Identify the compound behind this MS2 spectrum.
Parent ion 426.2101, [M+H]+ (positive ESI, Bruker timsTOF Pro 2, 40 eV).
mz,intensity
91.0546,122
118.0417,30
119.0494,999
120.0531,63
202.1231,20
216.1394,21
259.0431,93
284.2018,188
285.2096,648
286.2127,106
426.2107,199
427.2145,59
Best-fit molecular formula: C25H31NO3S. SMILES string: c1ccccc1S(=O)(=O)Cc1cccc(C(=O)N2CCCC3(CCCCCC3)C2)c1.
